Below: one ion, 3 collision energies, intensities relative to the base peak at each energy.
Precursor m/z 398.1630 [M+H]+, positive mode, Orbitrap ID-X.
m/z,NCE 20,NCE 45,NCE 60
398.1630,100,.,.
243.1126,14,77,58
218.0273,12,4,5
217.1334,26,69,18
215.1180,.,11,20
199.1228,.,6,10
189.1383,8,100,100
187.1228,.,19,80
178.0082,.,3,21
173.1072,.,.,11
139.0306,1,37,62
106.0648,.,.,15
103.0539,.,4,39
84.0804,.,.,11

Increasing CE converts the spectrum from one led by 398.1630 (C22H25ClN3O2+) to one led by 189.1383 (C12H17N2+).
{"formula": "C22H24ClN3O2", "name": "N-[2-(4-CHLOROPHENYL)ETHYL]-5-METHYL-6-OXO-5H,6H,6AH,7H,8H,9H,10H-PYRIDO[1,2-A]QUINOXALINE-3-CARBOXAMIDE", "smiles": "CN1C(=O)C2CCCCN2c2ccc(C(=O)NCCc3ccc(Cl)cc3)cc21"}
